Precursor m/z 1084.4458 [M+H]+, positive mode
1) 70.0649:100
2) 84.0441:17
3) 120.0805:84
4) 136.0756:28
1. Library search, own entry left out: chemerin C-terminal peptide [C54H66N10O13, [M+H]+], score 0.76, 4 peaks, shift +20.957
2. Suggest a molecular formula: C46H65N15O12S2
3. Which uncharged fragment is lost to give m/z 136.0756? C38H56N14O11S2
4. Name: Argipressin
5. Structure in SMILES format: C1(C(=O)NC(CCCN=C(N)N)C(=O)NCC(N)=O)CCCN1C(=O)C1CSSCC(N)C(=O)NC(Cc2ccc(O)cc2)C(=O)NC(Cc2ccccc2)C(=O)NC(CCC(N)=O)C(=O)NC(CC(N)=O)C(=O)N1
6. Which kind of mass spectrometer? Orbitrap ID-X
7. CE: NCE 60
